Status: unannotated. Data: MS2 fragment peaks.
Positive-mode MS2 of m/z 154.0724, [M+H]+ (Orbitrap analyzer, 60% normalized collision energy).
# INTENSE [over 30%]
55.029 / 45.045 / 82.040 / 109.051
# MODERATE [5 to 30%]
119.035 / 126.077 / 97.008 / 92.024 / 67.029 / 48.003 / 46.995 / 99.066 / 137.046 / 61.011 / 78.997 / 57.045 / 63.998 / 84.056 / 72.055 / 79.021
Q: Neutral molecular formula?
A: C5H7N5O
Q: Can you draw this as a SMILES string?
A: Nc1ncnc(N)c1NC=O
